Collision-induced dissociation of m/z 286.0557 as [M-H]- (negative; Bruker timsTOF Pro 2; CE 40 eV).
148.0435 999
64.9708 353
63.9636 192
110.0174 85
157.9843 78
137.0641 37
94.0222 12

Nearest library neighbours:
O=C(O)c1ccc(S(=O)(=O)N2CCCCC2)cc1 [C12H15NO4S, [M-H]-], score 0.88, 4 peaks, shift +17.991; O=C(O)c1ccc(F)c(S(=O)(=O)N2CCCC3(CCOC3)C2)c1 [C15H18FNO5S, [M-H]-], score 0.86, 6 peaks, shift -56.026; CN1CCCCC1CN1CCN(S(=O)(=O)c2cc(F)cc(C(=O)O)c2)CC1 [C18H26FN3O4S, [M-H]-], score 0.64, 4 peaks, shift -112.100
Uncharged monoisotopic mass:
287.0628
Formula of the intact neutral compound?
C12H14FNO4S
Identify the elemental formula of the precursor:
C12H13FNO4S-
Compound:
3-[ethyl(prop-2-en-1-yl)sulfamoyl]-5-fluorobenzoic acid
Structure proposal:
C=CCN(CC)S(=O)(=O)c1cc(F)cc(C(=O)O)c1
